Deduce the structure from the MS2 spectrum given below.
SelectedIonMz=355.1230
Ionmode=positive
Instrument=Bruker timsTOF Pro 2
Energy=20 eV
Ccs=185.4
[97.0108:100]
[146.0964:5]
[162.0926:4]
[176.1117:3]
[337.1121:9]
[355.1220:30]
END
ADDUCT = [M+H]+
NEUTRAL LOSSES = H2O (water) to 337.1121
FORMULA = C18H18N4O2S
SMILES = O=C(c1cn(Cc2cccs2)nn1)N1CCc2ccccc2C1CO
NAME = (2-{1-[(thiophen-2-yl)methyl]-1H-1,2,3-triazole-4-carbonyl}-1,2,3,4-tetrahydroisoquinolin-1-yl)methanol
